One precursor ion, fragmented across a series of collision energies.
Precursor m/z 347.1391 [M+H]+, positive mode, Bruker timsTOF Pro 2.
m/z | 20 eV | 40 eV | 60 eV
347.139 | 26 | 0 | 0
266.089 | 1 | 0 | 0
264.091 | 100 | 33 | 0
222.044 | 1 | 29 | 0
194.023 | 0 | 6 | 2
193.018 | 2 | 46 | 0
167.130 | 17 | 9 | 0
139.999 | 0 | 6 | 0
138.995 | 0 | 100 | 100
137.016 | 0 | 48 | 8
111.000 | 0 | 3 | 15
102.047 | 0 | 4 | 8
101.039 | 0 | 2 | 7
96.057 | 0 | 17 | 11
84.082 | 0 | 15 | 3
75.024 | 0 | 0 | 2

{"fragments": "264.091 C13H15ClN3O+, 222.044 C10H9ClN3O+, 193.018 C9H6ClN2O+, 167.130 C8H15N4+, 111.000 C6H4Cl+, 96.057 C4H6N3+, 84.082 C5H10N+", "formula": "C16H19ClN6O", "smiles": "n1cn(C)c(CN(CCC)Cc2nnc(-c3ccccc3Cl)o2)n1"}
